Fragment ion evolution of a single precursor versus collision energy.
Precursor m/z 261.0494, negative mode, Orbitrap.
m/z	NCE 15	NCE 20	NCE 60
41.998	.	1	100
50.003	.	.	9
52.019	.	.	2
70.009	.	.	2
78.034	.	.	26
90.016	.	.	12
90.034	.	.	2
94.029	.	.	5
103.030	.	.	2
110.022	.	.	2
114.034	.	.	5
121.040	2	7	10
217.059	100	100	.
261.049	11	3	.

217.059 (C9H8F3N2O-) dominates at low energy and 41.998 (CNO-) at high energy.
1. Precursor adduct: [M-H]-
2. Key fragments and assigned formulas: 217.059 C9H8F3N2O-, 90.016 C3H2F2N-, 78.034 C5H4N-, 41.998 CNO-
3. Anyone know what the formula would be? C10H9F3N2O3
4. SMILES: c1ccc(C(=O)NCCC(F)(F)F)nc1C(=O)O
